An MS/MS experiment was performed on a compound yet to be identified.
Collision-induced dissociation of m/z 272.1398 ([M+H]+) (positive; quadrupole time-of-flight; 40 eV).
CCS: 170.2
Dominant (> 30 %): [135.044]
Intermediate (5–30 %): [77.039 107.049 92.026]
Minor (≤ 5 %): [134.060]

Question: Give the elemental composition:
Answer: C15H17N3O2
Question: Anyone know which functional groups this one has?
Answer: methoxy; nitrile; benzene ring
Question: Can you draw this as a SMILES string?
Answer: COc1ccc(-c2nc(C#N)c(NCC(C)C)o2)cc1
